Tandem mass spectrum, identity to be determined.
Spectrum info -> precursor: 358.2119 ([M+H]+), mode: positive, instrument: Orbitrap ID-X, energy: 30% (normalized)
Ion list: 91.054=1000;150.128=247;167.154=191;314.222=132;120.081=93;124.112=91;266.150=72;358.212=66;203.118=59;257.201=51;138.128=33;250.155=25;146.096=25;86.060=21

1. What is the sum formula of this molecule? C20H27N3O3
2. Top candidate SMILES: O=C(NCC(=O)N1CC(N2CC3CCCC3C2)C1)OCc1ccccc1
